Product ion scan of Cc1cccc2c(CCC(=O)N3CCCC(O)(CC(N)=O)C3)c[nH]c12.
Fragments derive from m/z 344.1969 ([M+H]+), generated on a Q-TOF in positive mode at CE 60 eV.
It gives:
144.081 999
96.081 516
143.073 87
82.065 55
142.065 53
124.076 51
115.054 51
81.057 28
91.054 25
141.103 20
